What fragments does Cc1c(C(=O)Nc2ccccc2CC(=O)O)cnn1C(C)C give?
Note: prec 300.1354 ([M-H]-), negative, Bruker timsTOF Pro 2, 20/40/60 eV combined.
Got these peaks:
low [<5%]: [106.0661 [C7H8N-]]
mid [5-30%]: [81.0451 [C4H5N2-] 123.0930 [C7H11N2-]]
high [>30%]: [256.1456 [C15H18N3O-]]
Collision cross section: 178.8
